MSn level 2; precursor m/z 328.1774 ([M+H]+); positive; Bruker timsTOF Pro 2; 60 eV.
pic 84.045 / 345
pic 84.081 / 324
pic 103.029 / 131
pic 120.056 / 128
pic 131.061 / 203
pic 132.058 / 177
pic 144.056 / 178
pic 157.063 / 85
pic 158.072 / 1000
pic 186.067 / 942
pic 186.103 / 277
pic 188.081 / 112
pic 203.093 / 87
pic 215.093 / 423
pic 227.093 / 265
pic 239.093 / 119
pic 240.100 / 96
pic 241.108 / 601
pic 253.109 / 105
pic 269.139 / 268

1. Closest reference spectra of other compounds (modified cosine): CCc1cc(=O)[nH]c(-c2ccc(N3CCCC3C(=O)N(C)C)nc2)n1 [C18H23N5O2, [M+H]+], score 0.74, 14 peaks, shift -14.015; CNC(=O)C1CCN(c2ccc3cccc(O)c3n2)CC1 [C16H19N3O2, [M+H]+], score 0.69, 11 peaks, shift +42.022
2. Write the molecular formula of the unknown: C17H21N5O2
3. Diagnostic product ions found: 84.081 = tetrahydropyridinium (piperidine type)
4. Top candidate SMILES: CC(=O)NC1CCCN(c2ccc(-c3nc(C)cc(=O)[nH]3)cn2)C1
